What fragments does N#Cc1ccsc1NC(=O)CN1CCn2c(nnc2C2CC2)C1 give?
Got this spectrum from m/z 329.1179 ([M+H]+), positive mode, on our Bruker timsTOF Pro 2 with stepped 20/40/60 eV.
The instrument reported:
mass | height
329.1185 | 100
177.1143 | 15
164.1060 | 11
163.0987 | 8
149.1079 | 8
149.0828 | 7
122.0723 | 12
CCS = 170.1
